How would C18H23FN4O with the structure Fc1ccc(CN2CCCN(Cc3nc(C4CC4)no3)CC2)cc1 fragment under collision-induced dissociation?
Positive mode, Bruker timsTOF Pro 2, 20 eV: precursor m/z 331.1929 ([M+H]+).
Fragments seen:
221.146=100.0 331.194=56.5 176.144=53.4 158.061=16.9 109.045=2.1
CCS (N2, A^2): 176.3
